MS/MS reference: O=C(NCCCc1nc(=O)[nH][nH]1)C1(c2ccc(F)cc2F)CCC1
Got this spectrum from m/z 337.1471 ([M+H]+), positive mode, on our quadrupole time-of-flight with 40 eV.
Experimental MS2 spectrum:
strong (>30%): 127.036 [C7H5F2+] 167.067 [C10H9F2+]
medium (5-30%): 126.067 139.036 [C8H5F2+] 147.061 [C10H8F+]
weak (<5%): 152.044 [C6H6N3O2+] 165.052 [C10H7F2+]
